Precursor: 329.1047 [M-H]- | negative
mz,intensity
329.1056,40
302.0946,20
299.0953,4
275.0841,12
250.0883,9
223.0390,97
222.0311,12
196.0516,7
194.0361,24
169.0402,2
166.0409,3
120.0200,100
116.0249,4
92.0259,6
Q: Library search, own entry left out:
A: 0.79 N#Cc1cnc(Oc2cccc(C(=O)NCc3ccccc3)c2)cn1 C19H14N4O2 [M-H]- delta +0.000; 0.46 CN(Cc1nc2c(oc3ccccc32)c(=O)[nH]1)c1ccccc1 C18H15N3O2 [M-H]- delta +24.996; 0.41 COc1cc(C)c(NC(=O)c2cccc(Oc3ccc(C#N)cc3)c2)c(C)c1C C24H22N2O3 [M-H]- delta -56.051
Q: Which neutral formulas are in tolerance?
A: C12H19F4N2O2P (-0.2 ppm), C19H14N4O2 (+0.9 ppm), C19H22OS2 (+2.3 ppm), C18H18O6 (+5.0 ppm), C13H25Cl2FN2S (+6.1 ppm); 66 CHNOPSFCl formulas within 10 ppm
Q: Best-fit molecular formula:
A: C19H14N4O2
Q: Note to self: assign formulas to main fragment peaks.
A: 302.0946 C18H12N3O2-; 275.0841 C17H11N2O2-; 223.0390 C12H5N3O2-; 222.0311 C12H4N3O2-; 196.0516 C11H6N3O-; 194.0361 C11H4N3O-; 120.0200 C5H2N3O-; 92.0259 C4H2N3-
Q: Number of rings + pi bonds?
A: 15
Q: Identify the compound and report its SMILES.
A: C(=O)(Nc1ccc(C)cc1)c1cccc(Oc2cnc(C#N)cn2)c1
Q: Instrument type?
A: Bruker timsTOF Pro 2
Q: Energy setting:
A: stepped 20/40/60 eV
Q: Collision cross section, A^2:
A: 187.6
